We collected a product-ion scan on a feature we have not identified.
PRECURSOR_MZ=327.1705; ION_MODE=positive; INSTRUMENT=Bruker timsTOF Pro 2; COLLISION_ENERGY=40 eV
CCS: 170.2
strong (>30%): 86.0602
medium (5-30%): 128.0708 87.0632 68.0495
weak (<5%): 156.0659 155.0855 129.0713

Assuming [M+H]+, what neutral mass results? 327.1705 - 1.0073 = 326.1632 Da.
formula_candidates=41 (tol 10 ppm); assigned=C19H22N2O3; error=+0.6 ppm; rdbe=10
Reading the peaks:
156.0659 C7H10NO3+, loss of C12H13N
155.0855 C12H11+, loss of C7H12N2O3
128.0708 C6H10NO2+, loss of C13H13NO
86.0602 C4H8NO+, loss of C15H15NO2
68.0495 C4H6N+, loss of C15H17NO3
Substructure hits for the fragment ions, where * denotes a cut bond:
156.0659 *C(=O)C1CC(O)CN1C(C)=O
155.0855 *CCc1cccc2ccccc12
128.0708 *C1CC(O)CN1C(C)=O
86.0602 *C1CC(O)CN1*
These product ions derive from CC(=O)N1CC(O)CC1C(=O)NCCc1cccc2ccccc12, molecular formula C19H22N2O3.
